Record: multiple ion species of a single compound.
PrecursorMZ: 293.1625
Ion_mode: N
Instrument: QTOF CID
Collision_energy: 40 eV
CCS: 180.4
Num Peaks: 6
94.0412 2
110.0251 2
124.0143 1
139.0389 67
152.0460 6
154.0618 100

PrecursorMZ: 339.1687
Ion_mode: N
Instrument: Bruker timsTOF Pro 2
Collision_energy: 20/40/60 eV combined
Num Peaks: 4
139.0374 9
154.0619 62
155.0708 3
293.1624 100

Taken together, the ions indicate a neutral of 294.1698 from 293.1625 as [M-H]-, 294.1705 from 339.1687 as [M+HCOO]-.
{"formula": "C14H22N4O3", "fragments": "from the [M+HCOO]- precursor, 293.1624 C14H21N4O3-, 154.0619 C6H8N3O2-", "smiles": "COC(=O)c1cc(NC(=O)NCC2(C(C)C)CC2)n(C)n1", "name": "methyl 1-methyl-5-[({[1-(propan-2-yl)cyclopropyl]methyl}carbamoyl)amino]-1H-pyrazole-3-carboxylate"}
